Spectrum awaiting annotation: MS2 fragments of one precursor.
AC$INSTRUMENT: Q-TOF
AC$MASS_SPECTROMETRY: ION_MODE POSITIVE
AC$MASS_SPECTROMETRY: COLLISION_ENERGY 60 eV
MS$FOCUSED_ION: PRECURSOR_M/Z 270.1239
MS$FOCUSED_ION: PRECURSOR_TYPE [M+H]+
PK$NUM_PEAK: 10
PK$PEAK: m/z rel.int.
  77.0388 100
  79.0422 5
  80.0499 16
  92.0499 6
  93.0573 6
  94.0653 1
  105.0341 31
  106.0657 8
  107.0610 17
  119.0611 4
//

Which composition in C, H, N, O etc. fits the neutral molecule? C15H15N3O2. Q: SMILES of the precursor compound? O=C(CNC(=O)c1ccccc1)NCc1ccncc1.
